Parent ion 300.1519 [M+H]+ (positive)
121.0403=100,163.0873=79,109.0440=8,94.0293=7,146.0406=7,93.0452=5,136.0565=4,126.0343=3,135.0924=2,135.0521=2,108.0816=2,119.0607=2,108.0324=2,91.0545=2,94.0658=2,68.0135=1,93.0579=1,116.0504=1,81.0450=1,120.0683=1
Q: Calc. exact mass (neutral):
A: 299.1434
Q: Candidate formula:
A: C17H18FN3O
Q: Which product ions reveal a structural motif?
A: 109.0440 = fluorobenzyl
Q: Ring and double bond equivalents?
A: 10
Q: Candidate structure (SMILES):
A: n1cc(C(=O)N2CCc3cc(F)ccc32)c2n1CCC(C)C2
Q: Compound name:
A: 5-fluoro-1-{5-methyl-4H,5H,6H,7H-pyrazolo[1,5-a]pyridine-3-carbonyl}-2,3-dihydro-1H-indole
Q: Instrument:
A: Bruker timsTOF Pro 2
Q: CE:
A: 60 eV
